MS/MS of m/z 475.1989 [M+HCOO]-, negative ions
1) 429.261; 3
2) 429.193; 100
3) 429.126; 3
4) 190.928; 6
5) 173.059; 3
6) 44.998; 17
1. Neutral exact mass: 430.2005
2. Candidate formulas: C25H26N4O3 (+0.5 ppm), C21H35Cl2F3O (-2.3 ppm), C12H28ClF5N8O (+2.8 ppm); 70 CHNOPSFCl formulas within 5 ppm
3. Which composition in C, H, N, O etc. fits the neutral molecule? C25H26N4O3
4. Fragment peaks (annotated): 429.193 C25H25N4O3-, 173.059 C9H7N3O-
5. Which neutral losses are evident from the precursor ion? CH2O2 (formic acid from the adduct) to 429.193
6. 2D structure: CC(=O)Nc1ccc(-c2noc(C3CCN(C(=O)C4(c5ccccc5)CC4)CC3)n2)cc1
7. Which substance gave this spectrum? N-(4-{5-[1-(1-PHENYLCYCLOPROPANECARBONYL)PIPERIDIN-4-YL]-1,2,4-OXADIAZOL-3-YL}PHENYL)ACETAMIDE
8. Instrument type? Orbitrap ID-X
9. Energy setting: 20% (normalized)
